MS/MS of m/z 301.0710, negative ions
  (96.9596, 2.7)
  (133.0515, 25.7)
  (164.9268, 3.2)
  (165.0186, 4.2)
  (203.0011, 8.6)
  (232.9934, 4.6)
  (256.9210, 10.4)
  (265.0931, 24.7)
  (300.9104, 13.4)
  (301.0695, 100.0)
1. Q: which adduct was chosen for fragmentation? [M+Cl]-
2. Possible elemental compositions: C11H14N4O4 (+0.4 ppm), C11H20ClFN2S (-1.4 ppm), C11H22O3S2 (+2.1 ppm), C12H10N8 (-4.7 ppm); 7 CHNOPSFCl formulas within 5 ppm
3. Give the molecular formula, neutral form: C11H14N4O4
4. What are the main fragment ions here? 265.0931 C11H13N4O4-, 133.0515 C6H5N4-
5. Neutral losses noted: ClH (hydrogen chloride) to 265.0931
6. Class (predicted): Imidazole4,5-cpyridine ribonucleosides and ribonucleotides
7. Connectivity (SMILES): c1(N)nccc2c1ncn2C1OC(CO)C(O)C1O
8. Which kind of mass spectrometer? Orbitrap ID-X
9. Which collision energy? 15% (normalized)
